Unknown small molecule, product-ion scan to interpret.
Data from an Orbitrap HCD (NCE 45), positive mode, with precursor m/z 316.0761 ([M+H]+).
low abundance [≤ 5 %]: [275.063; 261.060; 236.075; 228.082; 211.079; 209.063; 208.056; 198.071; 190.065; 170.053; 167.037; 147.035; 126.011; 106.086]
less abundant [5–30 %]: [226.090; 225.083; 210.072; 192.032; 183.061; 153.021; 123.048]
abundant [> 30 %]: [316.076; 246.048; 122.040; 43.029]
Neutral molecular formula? C15H11ClFN5
Propose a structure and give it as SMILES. Fc1ccc(-c2nc(N)nnc2-c2cc(C)nc(Cl)c2)cc1
